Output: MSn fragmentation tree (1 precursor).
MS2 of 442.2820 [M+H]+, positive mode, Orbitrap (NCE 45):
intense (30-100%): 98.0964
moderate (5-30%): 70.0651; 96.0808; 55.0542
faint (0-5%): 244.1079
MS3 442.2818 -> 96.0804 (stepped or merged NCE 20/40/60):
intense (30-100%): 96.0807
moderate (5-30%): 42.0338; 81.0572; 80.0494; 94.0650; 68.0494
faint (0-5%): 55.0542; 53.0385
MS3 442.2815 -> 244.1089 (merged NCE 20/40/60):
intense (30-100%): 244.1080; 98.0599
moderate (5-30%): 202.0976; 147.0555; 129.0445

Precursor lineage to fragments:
C24H36N5O3+ -(C18H26N4O3)-> C6H10N+
C24H36N5O3+ -(C11H22N2O)-> C13H14N3O2+
{"formula": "C24H35N5O3", "smiles": "C1CN(C)CCC1N(CC(C)C)C(=O)C1CN(Cc2nc3ccccc3c(=O)[nH]2)CCO1"}
